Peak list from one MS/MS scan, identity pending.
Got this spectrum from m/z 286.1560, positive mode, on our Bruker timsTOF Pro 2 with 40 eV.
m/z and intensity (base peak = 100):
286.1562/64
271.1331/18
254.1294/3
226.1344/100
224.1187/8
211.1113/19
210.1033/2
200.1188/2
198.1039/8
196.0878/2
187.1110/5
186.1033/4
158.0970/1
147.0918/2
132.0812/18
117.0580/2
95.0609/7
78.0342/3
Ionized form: [M+H]+
What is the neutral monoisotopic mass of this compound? 285.1477
Fragment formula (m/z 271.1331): C15H17N3O2+
Which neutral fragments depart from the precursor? CH3 (a methyl radical) to 271.1331
State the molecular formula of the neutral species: C16H19N3O2
What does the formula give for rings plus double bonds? 9
Give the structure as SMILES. CCc1ccc(-c2nnc3n2CCC(C(=O)OC)C3)cc1
